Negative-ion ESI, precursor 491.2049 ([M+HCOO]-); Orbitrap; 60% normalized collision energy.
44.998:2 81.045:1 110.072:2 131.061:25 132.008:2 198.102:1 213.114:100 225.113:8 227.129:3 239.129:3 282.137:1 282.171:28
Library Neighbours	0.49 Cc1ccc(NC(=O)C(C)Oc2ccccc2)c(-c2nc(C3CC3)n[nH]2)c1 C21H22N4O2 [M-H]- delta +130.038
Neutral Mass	446.2066
Formula	C24H26N6O3
Precursor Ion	C25H27N6O5-
Name	N-(2H-1,3-BENZODIOXOL-5-YL)-4-{6-METHYL-2-[(4-METHYLPHENYL)AMINO]PYRIMIDIN-4-YL}PIPERAZINE-1-CARBOXAMIDE
Smiles	Cc1ccc(Nc2nc(C)cc(N3CCN(C(=O)Nc4ccc5c(c4)OCO5)CC3)n2)cc1
